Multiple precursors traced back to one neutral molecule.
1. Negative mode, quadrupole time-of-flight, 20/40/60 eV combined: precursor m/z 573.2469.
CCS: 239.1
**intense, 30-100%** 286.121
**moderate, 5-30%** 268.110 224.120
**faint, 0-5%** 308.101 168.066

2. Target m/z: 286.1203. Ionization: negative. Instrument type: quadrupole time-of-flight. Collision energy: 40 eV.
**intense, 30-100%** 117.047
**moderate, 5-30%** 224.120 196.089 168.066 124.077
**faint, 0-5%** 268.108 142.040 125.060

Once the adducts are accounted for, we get 287.1271 from 573.2469 as [2M-H]-; 287.1276 from 286.1203 as [M-H]-.
- What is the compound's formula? C15H17N3O3
- Peak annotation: from the [2M-H]- precursor, 286.121 C15H16N3O3-; 268.110 C15H14N3O2-; 224.120 C14H14N3-; 168.066 C8H10NO3-
- Please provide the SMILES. O=C(NC1CCC(C(=O)O)CC1)c1cc2cccnc2[nH]1
- Compound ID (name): 4-{1H-pyrrolo[2,3-b]pyridine-2-amido}cyclohexane-1-carboxylic acid
